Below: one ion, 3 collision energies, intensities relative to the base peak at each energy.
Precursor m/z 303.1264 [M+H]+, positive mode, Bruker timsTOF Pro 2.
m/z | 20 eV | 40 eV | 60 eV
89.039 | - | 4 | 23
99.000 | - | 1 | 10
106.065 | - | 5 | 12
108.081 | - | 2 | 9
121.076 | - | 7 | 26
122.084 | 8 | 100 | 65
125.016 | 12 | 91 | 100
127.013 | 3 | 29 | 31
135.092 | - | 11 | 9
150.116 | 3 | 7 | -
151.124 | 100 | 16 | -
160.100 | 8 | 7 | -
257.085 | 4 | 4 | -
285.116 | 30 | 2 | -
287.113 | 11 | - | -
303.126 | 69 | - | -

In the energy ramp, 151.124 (C9H15N2+) starts as the base peak and 125.016 (C7H6Cl+) ends as it.
Fragments	285.116 C17H18ClN2+, 151.124 C9H15N2+, 135.092 C8H11N2+, 125.016 C7H6Cl+, 122.084 C7H10N2+, 121.076 C7H9N2+, 106.065 C7H8N+, 89.039 C7H5+
Formula	C17H19ClN2O
Smiles	CCNc1cc(C)ccc1NC(=O)Cc1ccc(Cl)cc1
